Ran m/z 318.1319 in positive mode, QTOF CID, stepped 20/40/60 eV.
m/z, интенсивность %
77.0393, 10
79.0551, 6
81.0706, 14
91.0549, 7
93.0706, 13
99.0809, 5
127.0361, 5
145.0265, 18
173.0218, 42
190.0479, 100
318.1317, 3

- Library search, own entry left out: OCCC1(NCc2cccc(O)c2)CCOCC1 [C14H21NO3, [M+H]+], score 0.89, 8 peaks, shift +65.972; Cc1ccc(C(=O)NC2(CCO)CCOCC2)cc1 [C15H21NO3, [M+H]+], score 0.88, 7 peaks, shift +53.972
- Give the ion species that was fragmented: [M+H]+
- Best-fit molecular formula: C15H18F3NO3
- Unsaturation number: 6
- Canonical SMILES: O=C(NC1(CCO)CCOCC1)c1ccc(F)c(C(F)F)c1
- Chemical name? 3-(difluoromethyl)-4-fluoro-N-[4-(2-hydroxyethyl)oxan-4-yl]benzamide
